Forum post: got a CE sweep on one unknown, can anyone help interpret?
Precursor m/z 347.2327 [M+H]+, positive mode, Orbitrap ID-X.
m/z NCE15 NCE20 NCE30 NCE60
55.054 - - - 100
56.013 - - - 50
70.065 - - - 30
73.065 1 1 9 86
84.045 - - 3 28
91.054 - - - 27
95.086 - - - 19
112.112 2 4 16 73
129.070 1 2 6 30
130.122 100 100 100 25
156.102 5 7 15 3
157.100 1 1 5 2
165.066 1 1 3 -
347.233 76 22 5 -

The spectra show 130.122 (C7H16NO+) as the strongest signal at low energy, with 55.054 (C4H7+) taking its place at high energy.
Based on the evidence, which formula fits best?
C20H30N2O3
Give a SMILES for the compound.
CC1CN(C(=O)NCC2(c3ccccc3)CCOCC2)CC(C)(C)O1
